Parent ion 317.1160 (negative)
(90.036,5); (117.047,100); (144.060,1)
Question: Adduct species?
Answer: [M-H]-
Question: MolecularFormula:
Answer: C17H14N6O
Question: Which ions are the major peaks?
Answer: 117.047 C7H5N2-, 90.036 C6H4N-
Question: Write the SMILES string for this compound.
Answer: O=C(NCc1ccc(-n2cccn2)nc1)c1n[nH]c2ccccc12
Question: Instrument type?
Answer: Bruker timsTOF Pro 2
Question: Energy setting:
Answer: 60 eV
Question: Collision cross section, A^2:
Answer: 182.0
